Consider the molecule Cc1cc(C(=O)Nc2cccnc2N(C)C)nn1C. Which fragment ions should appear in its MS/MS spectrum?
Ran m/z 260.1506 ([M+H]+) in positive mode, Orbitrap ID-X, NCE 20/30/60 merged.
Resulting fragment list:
Abundant:
141.0656 260.1506 123.0550
Less abundant:
54.0336 227.1166 242.1402
Low abundance:
136.0867 42.0337 109.0757
